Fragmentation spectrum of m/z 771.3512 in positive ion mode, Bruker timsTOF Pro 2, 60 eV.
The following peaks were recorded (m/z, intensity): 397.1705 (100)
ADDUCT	[2M+Na]+
NEUTRAL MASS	374.1806
FORMULA	C21H24F2N2O2
